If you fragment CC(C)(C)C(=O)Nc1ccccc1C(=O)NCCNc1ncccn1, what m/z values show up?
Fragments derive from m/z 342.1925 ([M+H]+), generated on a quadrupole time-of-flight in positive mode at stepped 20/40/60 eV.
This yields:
# MAJOR [> 30 %]
204.103 122.072
# MODERATE [5–30 %]
342.193 139.099 120.045
# MINOR [≤ 5 %]
160.113 145.090
Collision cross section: 178.6
